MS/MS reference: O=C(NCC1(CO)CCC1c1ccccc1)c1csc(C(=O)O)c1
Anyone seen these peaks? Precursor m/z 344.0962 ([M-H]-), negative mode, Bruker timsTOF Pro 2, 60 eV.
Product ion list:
> 30 %: 82.996 [C4H3S-]
5–30 %: 82.029 [C4H4NO-], 94.030 [C5H4NO-], 103.056 [C8H7-], 123.026, 124.993, 126.001 [C5H4NOS-], 129.070 [C10H9-], 163.009
≤ 5 %: 77.039 [C6H5-], 107.991 [C5H2NS-], 144.046, 148.021, 159.080 [C11H11O-], 178.035 [C9H8NOS-], 196.043 [C9H10NO2S-]
Ion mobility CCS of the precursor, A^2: 185.2
